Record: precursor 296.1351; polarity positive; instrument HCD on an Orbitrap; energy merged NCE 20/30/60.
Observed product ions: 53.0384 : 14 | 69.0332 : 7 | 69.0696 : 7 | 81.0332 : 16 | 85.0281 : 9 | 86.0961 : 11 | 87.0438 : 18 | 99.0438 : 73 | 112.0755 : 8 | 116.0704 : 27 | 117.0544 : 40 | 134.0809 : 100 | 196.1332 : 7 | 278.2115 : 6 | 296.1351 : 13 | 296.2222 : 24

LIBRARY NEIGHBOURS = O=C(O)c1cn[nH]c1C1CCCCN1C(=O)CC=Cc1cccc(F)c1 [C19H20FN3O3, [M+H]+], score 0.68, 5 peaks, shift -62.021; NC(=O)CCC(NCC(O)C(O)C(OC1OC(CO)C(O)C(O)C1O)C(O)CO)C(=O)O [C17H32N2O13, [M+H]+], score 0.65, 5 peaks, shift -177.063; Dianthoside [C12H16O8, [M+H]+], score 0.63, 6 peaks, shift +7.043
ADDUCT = [M+NH4]+
CANDIDATE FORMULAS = C12H22O3S2 (+0.9 ppm), C14H21Cl2F (+3.0 ppm), C7H14F4N4O3 (+3.9 ppm), C11H18O8 (+4.0 ppm); 13 CHNOPSFCl formulas within 5 ppm
FORMULA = C11H18O8
FRAGMENTS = 117.0544 C5H9O3+, 99.0438 C5H7O2+, 87.0438 C4H7O2+, 81.0332 C5H5O+, 53.0384 C4H5+
CLASS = Saccharolipids
NAME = Securiterpenoside
SMILES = C=C(CCOC1OC(CO)C(O)C(O)C1O)C(=O)O
